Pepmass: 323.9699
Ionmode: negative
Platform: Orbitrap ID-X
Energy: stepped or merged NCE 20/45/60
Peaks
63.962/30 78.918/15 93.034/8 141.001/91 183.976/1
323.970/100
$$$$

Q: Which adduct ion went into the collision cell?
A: [M-H]-
Q: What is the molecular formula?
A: C13H12BrNO2S
Q: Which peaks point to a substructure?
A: 78.918 = bromide
Q: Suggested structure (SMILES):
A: c1(Br)ccc(NS(=O)(=O)c2ccccc2)c(C)c1
